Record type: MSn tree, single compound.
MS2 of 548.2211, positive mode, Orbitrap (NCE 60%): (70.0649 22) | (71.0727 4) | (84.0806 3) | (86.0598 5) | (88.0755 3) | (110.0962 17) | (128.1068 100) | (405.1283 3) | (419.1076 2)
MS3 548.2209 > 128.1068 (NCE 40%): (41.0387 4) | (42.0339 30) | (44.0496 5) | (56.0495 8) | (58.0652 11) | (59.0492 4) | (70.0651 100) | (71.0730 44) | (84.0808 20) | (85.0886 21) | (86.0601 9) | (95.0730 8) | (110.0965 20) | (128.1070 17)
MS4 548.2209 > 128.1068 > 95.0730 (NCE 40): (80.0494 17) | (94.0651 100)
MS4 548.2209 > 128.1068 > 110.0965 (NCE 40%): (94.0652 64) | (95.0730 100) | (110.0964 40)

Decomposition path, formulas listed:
C30H34N3O5S+ -(C23H20N2O4S)-> C7H14NO+ -(CH5O)-> C6H9N+
C30H34N3O5S+ -(C23H20N2O4S)-> C7H14NO+ -(H2O)-> C7H12N+
- Determine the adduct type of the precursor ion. [M+H]+
- Which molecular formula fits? C30H33N3O5S
- What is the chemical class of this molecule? Organoheterocyclic compounds > Benzothiopyrans > 1-benzothiopyrans
- Tentative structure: CC1CN(CC(=O)Nc2ccc3c(c2)Cc2cccc(-c4cc(=O)cc(N5CCOCC5)o4)c2S3)CC(C)O1
